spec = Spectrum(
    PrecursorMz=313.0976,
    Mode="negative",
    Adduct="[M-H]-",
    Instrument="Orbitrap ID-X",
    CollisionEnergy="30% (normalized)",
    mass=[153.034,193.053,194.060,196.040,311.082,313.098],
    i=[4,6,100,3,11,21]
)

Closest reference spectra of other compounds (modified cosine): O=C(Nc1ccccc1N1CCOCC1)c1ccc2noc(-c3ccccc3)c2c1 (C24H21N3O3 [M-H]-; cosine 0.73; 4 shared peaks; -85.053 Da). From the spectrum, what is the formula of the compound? C20H14N2O2. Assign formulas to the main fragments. 194.060 C13H8NO-, 193.053 C13H7NO-. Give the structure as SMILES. O=C(Nc1ccccc1)c1ccc2noc(-c3ccccc3)c2c1.
